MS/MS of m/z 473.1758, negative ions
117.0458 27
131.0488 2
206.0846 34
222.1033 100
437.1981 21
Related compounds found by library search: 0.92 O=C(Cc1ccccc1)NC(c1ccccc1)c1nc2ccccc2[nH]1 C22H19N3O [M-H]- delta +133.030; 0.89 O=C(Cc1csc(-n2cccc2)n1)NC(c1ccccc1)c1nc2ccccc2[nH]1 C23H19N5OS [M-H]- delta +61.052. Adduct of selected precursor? [M+Cl]-. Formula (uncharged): C27H26N4O2. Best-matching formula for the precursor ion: C27H26ClN4O2-. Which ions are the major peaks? 437.1981 C27H25N4O2-, 222.1033 C14H12N3-, 206.0846 C14H10N2-, 117.0458 C7H5N2-. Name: N-[1H-benzimidazol-2-yl(phenyl)methyl]-2-[1-(2-methoxyethyl)-1H-indol-3-yl]acetamide. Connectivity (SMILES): COCCn1cc(CC(=O)NC(c2ccccc2)c2nc3ccccc3[nH]2)c2ccccc21. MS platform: Orbitrap ID-X, MSn scans merged into one pseudo-MS2. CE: merged NCE 15/20/40/60.
